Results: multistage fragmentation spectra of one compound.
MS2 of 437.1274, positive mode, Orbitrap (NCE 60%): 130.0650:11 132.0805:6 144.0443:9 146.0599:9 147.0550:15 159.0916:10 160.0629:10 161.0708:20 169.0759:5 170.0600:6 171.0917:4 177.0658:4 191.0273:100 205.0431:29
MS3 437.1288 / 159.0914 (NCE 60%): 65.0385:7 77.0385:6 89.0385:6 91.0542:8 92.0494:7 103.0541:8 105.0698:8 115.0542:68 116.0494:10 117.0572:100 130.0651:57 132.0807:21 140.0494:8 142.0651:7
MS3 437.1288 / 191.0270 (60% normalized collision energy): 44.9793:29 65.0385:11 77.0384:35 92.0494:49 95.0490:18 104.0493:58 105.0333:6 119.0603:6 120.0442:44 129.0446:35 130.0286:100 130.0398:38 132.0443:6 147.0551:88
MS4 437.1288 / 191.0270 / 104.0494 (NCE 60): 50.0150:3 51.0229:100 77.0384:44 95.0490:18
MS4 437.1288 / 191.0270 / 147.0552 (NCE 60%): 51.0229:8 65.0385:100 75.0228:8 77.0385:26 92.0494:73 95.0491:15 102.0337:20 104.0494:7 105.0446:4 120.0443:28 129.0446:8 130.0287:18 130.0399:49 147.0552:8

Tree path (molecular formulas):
C22H21N4O4S+, minus C12H10N2O4S gives C10H11N2+
C22H21N4O4S+, minus C13H14N2O3 gives C9H7N2OS+, minus CS gives C8H7N2O+
1. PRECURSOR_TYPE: [M+H]+
2. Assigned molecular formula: C22H20N4O4S
3. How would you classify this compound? Organic acids and derivatives / Carboxylic acids and derivatives
4. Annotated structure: O=C(CCSc1nc(=O)c2ccccc2[nH]1)NC(Cc1c[nH]c2ccccc12)C(=O)O
